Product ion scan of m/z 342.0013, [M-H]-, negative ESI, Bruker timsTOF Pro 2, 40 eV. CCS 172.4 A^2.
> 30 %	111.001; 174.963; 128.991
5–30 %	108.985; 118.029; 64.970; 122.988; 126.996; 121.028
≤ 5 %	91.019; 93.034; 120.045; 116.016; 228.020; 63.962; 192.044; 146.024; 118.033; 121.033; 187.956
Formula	C14H11ClFNO4S
Smiles	O=S(=O)(NCc1ccc2c(c1)OCO2)c1ccc(Cl)cc1F
